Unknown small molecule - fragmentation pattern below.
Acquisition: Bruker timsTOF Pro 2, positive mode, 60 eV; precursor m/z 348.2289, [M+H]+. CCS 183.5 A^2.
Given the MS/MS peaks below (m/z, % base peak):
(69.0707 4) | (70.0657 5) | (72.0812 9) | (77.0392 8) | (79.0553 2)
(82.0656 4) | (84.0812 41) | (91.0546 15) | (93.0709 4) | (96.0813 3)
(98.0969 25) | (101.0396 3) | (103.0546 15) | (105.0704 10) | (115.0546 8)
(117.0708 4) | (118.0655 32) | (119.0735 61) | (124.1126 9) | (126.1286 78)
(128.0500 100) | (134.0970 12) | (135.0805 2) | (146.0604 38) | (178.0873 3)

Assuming [M+H]+, subtracting the adduct gives 348.2289 - 1.0073 = 347.2216 Da for the neutral.
formula_candidates=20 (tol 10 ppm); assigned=C19H29N3O3; error=+2.1 ppm; rdbe=7
Product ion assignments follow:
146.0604 C9H8NO+, loss of C10H22N2O2
128.0500 C9H6N+, loss of C10H24N2O3
126.1286 C8H16N+, loss of C11H14N2O3
119.0735 C8H9N+, loss of C11H21N2O3
84.0812 C5H10N+, loss of C14H20N2O3; tetrahydropyridinium (piperidine type)
Solution: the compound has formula C19H29N3O3 and SMILES CCCN1CCC(NC(=O)C(Cc2ccccc2)NC(=O)OC)CC1.
